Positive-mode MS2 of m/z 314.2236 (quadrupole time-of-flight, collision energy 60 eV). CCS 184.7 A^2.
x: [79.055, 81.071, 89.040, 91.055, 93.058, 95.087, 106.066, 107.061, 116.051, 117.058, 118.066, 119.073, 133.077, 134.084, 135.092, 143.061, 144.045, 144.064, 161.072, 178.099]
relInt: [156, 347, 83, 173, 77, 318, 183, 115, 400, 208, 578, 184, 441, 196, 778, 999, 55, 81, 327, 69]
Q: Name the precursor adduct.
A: [M+H]+
Q: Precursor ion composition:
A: C19H28N3O+
Q: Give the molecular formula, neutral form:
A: C19H27N3O
Q: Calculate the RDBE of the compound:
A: 8
Q: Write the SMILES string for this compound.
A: NC(=O)N1CCc2ccc(NC3CCC4(CCCC4)CC3)cc21
